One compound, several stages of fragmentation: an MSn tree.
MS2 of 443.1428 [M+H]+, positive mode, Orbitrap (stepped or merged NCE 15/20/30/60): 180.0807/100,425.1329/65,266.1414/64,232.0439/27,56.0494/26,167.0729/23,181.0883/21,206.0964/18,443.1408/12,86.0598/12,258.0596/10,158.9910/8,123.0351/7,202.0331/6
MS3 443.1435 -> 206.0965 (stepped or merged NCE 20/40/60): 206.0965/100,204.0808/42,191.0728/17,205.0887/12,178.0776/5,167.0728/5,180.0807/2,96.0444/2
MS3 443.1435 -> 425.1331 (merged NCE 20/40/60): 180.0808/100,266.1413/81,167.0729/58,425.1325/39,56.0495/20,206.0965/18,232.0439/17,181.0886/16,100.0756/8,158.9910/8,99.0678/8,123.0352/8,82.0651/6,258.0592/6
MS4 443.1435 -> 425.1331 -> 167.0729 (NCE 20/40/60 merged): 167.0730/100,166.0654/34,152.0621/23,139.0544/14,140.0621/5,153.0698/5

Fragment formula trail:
C23H24FN2O4S+ -(C8H12FNO4S)-> C15H12N+
C23H24FN2O4S+ -(H2O)-> C23H22FN2O3S+
Molecular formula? C23H23FN2O4S. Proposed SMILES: O=S(=O)(c1ccc(F)cc1)N(CCO)CC(O)Cn1c2ccccc2c2ccccc21.
